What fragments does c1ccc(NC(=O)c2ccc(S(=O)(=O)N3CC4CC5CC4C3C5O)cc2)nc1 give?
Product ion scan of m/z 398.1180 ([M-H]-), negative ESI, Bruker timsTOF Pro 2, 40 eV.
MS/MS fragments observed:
- medium (5-30%): 196.064; 93.035
- strong (30-100%): 213.067; 197.072; 261.034; 141.001; 398.120
